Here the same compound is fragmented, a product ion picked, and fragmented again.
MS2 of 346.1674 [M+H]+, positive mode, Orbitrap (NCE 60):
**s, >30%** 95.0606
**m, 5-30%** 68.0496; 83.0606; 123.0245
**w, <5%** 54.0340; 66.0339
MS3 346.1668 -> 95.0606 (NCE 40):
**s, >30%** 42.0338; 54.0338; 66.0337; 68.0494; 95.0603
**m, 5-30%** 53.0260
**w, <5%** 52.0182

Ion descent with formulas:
C17H21FN5O2+ -(C12H14FN3O2)-> C5H7N2+
Q: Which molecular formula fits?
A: C17H20FN5O2
Q: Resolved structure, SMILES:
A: Cc1[nH]ncc1CNC(=O)N1CCN(C(=O)c2cccc(F)c2)CC1
Q: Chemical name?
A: 4-(3-fluorobenzoyl)-N-[(3-methyl-1H-pyrazol-4-yl)methyl]piperazine-1-carboxamide
